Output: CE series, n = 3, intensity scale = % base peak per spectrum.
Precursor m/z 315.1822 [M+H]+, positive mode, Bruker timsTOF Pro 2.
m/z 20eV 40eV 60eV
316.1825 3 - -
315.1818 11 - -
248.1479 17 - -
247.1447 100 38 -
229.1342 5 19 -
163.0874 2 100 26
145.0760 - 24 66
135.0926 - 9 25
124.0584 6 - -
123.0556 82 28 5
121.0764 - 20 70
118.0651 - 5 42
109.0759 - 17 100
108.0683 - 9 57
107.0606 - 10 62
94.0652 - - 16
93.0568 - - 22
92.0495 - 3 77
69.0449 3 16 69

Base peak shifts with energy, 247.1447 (C14H19N2O2+) first, then 109.0759 (C6H9N2+) at the top of the ramp.
Fragments	247.1447 C14H19N2O2+, 229.1342 C14H17N2O+, 163.0874 C9H11N2O+, 145.0760 C9H9N2+, 135.0926 C8H11N2+, 123.0556 C6H7N2O+, 121.0764 C7H9N2+, 118.0651 C8H8N+
Formula	C17H22N4O2
Smiles	CC(C)CC(=O)Nc1ccc(NC(=O)CCn2cccn2)cc1
